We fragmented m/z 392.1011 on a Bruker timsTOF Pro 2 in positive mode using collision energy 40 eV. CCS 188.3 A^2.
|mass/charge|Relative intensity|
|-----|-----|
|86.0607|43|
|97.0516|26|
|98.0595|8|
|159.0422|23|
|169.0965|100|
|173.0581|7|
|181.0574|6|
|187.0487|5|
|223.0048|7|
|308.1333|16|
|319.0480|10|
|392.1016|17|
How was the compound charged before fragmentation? [M+H]+
Formula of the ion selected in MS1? C14H17F3N5O3S+
Annotated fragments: 319.0480 C11H10F3N4O2S+; 159.0422 C8H6F3+; 86.0607 C4H8NO+
Annotation, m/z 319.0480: C11H10F3N4O2S+
Identify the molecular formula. C14H16F3N5O3S
Top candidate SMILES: C(F)(F)(F)c1ccc(S(=O)(=O)Nc2ncn(CC(=O)N(C)C)n2)c(C)c1
